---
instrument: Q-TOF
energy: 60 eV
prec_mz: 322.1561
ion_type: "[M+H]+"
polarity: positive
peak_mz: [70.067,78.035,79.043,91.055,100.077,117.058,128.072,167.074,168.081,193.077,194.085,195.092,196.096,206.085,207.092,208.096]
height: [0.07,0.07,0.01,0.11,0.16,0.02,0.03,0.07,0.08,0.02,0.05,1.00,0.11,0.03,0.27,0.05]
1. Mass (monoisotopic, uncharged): 321.1477
2. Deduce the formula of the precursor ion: C19H20N3O2+
3. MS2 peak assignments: 207.092 C14H11N2+, 195.092 C13H11N2+, 100.077 C5H10NO+, 78.035 C5H4N+, 70.067 C4H8N+
4. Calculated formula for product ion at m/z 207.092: C14H11N2+
5. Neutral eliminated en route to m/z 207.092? C5H9NO2
6. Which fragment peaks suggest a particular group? 70.067 = pyrrolinium (proline/pyrrolidine immonium)
7. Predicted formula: C19H19N3O2
8. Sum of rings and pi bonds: 12
9. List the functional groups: carboxylic acid; tertiary amine; benzene ring; pyridine; pyrrolidine; imidazole
10. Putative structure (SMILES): O=C(O)C1CCCN1Cc1c(-c2ccccc2)nc2ccccn12
